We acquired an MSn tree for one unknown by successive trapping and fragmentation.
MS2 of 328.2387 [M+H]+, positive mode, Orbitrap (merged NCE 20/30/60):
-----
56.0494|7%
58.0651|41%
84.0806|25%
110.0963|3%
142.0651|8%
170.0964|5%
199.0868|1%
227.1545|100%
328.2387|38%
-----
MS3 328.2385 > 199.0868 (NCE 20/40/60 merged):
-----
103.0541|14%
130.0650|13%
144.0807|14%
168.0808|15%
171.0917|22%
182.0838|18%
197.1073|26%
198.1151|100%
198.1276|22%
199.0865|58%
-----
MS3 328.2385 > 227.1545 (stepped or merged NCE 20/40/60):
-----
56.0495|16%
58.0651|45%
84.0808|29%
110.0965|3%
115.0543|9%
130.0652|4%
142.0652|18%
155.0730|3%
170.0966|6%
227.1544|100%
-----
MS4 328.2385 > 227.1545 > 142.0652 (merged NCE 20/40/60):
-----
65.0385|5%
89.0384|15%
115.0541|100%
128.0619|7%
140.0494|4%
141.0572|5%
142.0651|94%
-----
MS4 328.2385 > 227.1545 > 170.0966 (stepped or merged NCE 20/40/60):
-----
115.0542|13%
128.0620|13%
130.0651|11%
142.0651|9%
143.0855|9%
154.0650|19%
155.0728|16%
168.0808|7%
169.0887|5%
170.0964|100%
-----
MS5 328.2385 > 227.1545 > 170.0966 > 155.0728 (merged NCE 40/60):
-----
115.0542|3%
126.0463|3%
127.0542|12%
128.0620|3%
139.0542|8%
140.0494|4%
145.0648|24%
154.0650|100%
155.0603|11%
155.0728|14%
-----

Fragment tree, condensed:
C20H30N3O+ -(C5H11NO)-> C15H19N2+ -(C5H11N)-> C10H8N+
C20H30N3O+ -(C5H11NO)-> C15H19N2+ -(C3H7N)-> C12H12N+ -(CH3)-> C11H9N+
Question: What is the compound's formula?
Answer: C20H29N3O
Question: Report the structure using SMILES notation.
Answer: CCC(C)NC(=O)C(C)N1CCC(c2c[nH]c3ccccc23)CC1
